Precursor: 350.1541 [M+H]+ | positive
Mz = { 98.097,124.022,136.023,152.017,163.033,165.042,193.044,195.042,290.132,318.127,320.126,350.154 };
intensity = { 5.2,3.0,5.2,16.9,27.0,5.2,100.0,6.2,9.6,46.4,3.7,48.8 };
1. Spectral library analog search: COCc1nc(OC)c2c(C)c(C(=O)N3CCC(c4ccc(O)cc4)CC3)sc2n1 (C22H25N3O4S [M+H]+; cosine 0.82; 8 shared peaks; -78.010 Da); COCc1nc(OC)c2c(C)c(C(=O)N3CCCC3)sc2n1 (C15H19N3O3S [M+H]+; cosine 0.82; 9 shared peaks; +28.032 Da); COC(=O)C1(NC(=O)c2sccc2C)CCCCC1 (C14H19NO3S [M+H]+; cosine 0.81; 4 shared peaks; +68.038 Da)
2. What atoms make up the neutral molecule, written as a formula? C17H23N3O3S
3. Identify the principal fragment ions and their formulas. 318.127 C16H20N3O2S+, 290.132 C15H20N3OS+, 193.044 C9H9N2OS+, 163.033 C8H7N2S+, 98.097 C6H12N+
4. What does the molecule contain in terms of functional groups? amide; methoxy; thiophene; pyrimidine
5. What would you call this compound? 1-[4-methoxy-2-(methoxymethyl)-5-methylthieno[2,3-d]pyrimidine-6-carbonyl]azepane
6. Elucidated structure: COCc1nc(OC)c2c(C)c(C(=O)N3CCCCCC3)sc2n1
7. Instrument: Bruker timsTOF Pro 2
8. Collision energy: 20/40/60 eV combined
9. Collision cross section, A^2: 186.7
